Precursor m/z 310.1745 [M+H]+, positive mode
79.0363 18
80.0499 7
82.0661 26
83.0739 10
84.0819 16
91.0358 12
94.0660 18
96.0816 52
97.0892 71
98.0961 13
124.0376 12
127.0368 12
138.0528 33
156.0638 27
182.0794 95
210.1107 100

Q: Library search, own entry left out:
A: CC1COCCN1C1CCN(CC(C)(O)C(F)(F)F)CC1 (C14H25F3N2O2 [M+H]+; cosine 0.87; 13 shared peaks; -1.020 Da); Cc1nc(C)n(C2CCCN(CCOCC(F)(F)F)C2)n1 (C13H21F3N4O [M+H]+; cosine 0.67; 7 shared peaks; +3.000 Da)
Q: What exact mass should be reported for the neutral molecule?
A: 309.1664
Q: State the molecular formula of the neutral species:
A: C13H22F3N3O2
Q: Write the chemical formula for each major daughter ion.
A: 210.1107 C9H15F3NO+; 182.0794 C7H11F3NO+; 138.0528 C5H7F3N+; 97.0892 C6H11N+; 96.0816 C6H10N+
Q: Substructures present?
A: lactam; alcohol; secondary amine; tertiary amine; piperidine; piperazine; trifluoromethyl
Q: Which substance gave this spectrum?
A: 1-[1-(3,3,3-trifluoro-2-hydroxy-2-methylpropyl)piperidin-3-yl]piperazin-2-one
Q: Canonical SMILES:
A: CC(O)(CN1CCCC(N2CCNCC2=O)C1)C(F)(F)F
Q: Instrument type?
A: Bruker timsTOF Pro 2
Q: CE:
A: 60 eV
Q: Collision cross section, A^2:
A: 163.4
